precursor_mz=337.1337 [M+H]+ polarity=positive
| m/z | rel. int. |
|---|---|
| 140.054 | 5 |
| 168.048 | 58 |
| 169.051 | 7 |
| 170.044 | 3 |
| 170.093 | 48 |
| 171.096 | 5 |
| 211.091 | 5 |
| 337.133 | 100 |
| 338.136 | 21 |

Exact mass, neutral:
336.1256
Formula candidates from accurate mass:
C12H21FN4O4S (-1.0 ppm), C9H19F3N4O6 (+2.2 ppm), C15H20N4O3S (+2.4 ppm), C9H20ClF3N6O2 (-7.2 ppm); 65 CHNOPSFCl formulas within 10 ppm
What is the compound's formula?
C15H20N4O3S
Which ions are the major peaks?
170.093 C7H12N3O2+; 168.048 C8H10NOS+; 140.054 C7H10NS+
What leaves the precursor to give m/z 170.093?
C8H9NOS
Give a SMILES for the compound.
Cc1nnc(C2CN(C(=O)Cc3csc(C(C)C)n3)CCO2)o1
Which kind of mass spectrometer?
Bruker timsTOF Pro 2
CE:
20 eV
CCS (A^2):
172.0
